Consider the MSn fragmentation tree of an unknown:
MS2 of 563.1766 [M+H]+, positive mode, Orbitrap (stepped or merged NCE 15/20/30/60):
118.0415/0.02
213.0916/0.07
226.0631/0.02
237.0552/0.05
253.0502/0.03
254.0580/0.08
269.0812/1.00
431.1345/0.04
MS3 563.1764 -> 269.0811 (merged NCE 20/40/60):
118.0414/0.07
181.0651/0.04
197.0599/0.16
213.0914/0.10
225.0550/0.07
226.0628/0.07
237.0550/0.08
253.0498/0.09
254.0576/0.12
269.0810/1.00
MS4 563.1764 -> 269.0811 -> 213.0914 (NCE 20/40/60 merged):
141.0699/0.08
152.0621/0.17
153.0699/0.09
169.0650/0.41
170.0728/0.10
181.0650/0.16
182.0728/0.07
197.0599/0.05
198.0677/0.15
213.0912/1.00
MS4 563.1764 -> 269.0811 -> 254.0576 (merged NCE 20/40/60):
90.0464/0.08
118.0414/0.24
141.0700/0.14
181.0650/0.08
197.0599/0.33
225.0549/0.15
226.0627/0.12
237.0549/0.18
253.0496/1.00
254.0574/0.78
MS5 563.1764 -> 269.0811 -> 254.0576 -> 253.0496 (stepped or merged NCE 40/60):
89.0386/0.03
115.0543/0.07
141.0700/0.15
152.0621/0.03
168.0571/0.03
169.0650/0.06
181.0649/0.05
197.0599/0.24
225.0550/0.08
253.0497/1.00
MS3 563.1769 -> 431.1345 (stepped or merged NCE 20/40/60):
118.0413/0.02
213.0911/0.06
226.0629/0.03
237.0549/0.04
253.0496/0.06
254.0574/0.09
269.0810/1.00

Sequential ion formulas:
C27H31O13+ -(C11H18O9)-> C16H13O4+ -(C2O2)-> C14H13O2+
C27H31O13+ -(C11H18O9)-> C16H13O4+ -(CH3)-> C15H10O4+ -(H)-> C15H9O4+
C27H31O13+ -(C5H8O4)-> C22H23O9+
What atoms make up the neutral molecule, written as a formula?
C27H30O13
What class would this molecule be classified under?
Isoflavonoid O-glycosides
Identified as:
Glycyroside
What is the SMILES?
COc1ccc(-c2coc3cc(OC4OC(CO)C(O)C(O)C4OC4OCC(O)(CO)C4O)ccc3c2=O)cc1
